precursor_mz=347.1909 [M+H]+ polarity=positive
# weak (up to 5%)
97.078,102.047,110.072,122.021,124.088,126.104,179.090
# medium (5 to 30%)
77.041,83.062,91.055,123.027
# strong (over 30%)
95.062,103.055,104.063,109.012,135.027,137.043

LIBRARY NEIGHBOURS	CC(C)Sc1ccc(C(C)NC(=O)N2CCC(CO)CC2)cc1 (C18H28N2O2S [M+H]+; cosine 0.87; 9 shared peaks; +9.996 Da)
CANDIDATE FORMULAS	C18H26N4OS (+2.6 ppm), C23H23FN2 (-2.6 ppm), C10H22F4N8O (-4.8 ppm), C10H25ClF2N8O (+8.2 ppm), C17H25F3N2O2 (-9.2 ppm); 38 CHNOPSFCl formulas within 10 ppm
FORMULA	C18H26N4OS
RDBE	8
GROUPS	urea; thioether; benzene ring; pyrazole
SMILES	CC(C)Sc1ccc(C(C)NC(=O)N(C)Cc2cnn(C)c2)cc1
NAME	3-methyl-3-[(1-methyl-1H-pyrazol-4-yl)methyl]-1-{1-[4-(propan-2-ylsulfanyl)phenyl]ethyl}urea
INSTRUMENT	Bruker timsTOF Pro 2
COLLISION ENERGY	60 eV
CCS	179.4
